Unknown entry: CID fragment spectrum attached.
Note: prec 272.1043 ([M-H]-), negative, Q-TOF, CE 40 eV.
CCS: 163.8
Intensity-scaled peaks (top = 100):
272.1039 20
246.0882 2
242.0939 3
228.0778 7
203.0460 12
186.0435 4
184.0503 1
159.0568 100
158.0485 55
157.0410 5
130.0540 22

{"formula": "C14H15N3O3", "smiles": "Cc1ccc2c(O)c(C(=O)N3CCOCC3)cnc2n1"}
